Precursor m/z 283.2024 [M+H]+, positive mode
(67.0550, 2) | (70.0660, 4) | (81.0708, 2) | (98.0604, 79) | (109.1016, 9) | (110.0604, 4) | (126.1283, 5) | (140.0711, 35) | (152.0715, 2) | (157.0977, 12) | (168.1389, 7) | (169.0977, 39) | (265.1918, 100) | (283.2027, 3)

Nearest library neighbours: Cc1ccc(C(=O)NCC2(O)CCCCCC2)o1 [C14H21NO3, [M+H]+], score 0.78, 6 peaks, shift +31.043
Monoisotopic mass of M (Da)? 282.1943
Predicted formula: C15H26N2O3
Proposed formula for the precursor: C15H27N2O3+
What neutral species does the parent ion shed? H2O (water) to 265.1918
Total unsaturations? 4
Report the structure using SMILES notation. N(CC1(O)CCCC1(C)C)C(=O)CC1CCCC(=O)N1
Instrument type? Bruker timsTOF Pro 2
Which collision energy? stepped 20/40/60 eV
